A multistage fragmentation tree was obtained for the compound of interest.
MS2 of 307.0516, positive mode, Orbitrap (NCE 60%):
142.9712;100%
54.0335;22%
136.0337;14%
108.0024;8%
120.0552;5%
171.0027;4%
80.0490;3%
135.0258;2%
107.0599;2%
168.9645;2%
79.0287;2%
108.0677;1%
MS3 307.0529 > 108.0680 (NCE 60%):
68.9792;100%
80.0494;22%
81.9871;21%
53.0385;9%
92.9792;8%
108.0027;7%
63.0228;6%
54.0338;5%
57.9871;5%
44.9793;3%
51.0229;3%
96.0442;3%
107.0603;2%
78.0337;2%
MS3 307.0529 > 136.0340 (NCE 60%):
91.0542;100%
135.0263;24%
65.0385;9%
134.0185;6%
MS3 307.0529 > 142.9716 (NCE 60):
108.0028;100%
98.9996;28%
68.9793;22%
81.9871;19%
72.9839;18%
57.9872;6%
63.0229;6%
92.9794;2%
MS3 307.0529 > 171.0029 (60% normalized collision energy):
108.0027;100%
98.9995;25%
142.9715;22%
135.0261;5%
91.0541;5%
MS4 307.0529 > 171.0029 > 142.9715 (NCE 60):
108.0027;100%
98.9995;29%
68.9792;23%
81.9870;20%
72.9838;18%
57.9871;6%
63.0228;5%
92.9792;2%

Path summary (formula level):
C12H12ClN6S+ -(C4H4ClN6)-> C8H8S+
C12H12ClN6S+ -(C6H8N6)-> C6H4ClS+
C12H12ClN6S+ -(C4H4N6)-> C8H8ClS+ -(C2H4)-> C6H4ClS+
Which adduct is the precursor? [M+H]+
Formula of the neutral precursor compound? C12H11ClN6S
What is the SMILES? Clc1ccc(SCCNc2ccc3nnnn3n2)cc1
